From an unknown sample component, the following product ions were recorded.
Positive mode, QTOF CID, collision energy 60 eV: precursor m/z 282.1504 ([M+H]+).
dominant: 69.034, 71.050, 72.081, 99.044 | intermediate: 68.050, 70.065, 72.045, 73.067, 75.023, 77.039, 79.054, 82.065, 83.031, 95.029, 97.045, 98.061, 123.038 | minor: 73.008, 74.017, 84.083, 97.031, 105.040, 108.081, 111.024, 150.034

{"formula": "C15H20FNO3", "smiles": "CCC(CNC(=O)C1CCOC1)Oc1ccccc1F", "name": "N-[2-(2-fluorophenoxy)butyl]oxolane-3-carboxamide"}
